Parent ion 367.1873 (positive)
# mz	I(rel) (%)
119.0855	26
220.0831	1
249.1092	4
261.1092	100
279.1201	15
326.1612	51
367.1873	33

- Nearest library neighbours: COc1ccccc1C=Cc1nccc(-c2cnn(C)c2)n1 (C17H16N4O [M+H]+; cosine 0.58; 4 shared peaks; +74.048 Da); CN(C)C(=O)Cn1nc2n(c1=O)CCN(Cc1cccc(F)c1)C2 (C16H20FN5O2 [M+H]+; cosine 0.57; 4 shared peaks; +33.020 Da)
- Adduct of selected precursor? [M]+
- MolecularFormula: C19H23N6O2+
- Which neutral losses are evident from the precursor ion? C2H3N (acetonitrile) to 326.1612
- Predicted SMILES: N1(C)C(=O)N(Cc2cc(C)ccc2C)C(=O)C2C1=NC1=[N+]2C(C)C(C)=NN1
- Instrument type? Orbitrap ID-X
- Collision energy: 20% (normalized)
